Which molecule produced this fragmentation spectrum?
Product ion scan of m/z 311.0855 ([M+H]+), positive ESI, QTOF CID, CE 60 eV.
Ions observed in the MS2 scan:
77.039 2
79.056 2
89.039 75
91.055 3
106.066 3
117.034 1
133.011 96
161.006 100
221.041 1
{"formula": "C17H14N2O2S", "smiles": "Cc1ccc(C(N)=O)cc1NC(=O)c1csc2ccccc12"}
